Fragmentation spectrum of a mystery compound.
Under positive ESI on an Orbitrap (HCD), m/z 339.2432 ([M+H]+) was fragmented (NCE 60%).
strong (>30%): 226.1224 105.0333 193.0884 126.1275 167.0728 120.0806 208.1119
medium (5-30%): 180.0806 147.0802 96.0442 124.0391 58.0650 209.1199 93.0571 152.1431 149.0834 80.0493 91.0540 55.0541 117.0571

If [M+H]+ is correct, the neutral compound is 339.2432 - 1.0073 = 338.2359 Da.
My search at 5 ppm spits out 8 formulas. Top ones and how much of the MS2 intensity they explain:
C22H30N2O +0.3 ppm, 98%
C12H28F2N8O +1.5 ppm, 51%
C19H31FN2O2 -3.1 ppm, 49%
C15H27FN8 +4.9 ppm, 46%
Of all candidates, C22H30N2O explains the product ions best (+0.3 ppm, RDBE 9).
Product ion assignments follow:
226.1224 C15H16NO+, loss of C7H15N
193.0884 C14H11N+, loss of C8H20NO
167.0728 C12H9N+, loss of C10H22NO
126.1275 C8H16N+, loss of C14H15NO
105.0333 C7H5O+, loss of C15H26N2
Possible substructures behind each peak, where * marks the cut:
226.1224 *CCCC(O)(c1ccccc1)c1ccccn1
193.0884 *CCC(*)(c1ccccc1)c1ccccn1
167.0728 *C(*)(c1ccccc1)c1ccccn1
126.1275 *CN1C(C)CCCC1C
The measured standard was Pirmenol (C22H30N2O), SMILES CC1CCCC(C)N1CCCC(O)(c1ccccc1)c1ccccn1.
